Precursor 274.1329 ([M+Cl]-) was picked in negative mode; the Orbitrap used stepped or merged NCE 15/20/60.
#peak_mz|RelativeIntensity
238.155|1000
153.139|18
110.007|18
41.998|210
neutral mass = 239.1634
candidate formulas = C12H21N3O2 (+0.5 ppm), C7H22ClN7 (+4.1 ppm), C9H22FN3O3 (-4.3 ppm)
formula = C12H21N3O2
diagnostic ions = 41.998 = cyanate
rdbe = 4
class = Organoheterocyclic compounds > Diazines > Pyrimidines and pyrimidine derivatives
groups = pyrimidine, long alkyl chain
smiles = c1(=O)[nH]c(NCCCCCCCC)cc(=O)[nH]1
